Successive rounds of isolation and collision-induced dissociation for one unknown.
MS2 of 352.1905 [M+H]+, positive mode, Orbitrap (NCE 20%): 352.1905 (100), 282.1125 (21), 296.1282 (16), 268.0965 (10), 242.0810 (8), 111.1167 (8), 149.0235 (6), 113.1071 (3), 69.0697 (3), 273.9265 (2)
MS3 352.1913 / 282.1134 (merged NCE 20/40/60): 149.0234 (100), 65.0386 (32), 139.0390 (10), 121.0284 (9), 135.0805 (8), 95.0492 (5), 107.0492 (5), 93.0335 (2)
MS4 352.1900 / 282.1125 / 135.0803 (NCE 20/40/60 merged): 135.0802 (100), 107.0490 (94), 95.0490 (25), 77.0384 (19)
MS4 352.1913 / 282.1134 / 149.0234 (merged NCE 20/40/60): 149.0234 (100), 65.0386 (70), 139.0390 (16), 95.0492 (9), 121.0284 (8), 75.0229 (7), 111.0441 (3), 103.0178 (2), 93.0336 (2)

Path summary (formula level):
C22H26NO3+, minus C5H10 gives C17H16NO3+, minus C9H11N gives C8H5O3+
1. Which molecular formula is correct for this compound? C22H25NO3
2. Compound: Tamibarotene
3. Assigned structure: CC1(C)CCC(C)(C)c2cc(NC(=O)c3ccc(C(=O)O)cc3)ccc21
